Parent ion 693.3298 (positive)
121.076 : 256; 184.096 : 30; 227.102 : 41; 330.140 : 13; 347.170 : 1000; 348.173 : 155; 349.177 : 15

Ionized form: [2M+H]+. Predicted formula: C15H21F3N4O2. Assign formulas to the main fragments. 121.076 C7H9N2+. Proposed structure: OC1(C(F)(F)F)CCCN(C(=O)NC2CCCc3cn[nH]c32)CC1. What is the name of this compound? 4-hydroxy-N-(4,5,6,7-tetrahydro-1H-indazol-7-yl)-4-(trifluoromethyl)azepane-1-carboxamide. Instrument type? Bruker timsTOF Pro 2. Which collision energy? 40 eV. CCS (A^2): 227.9.
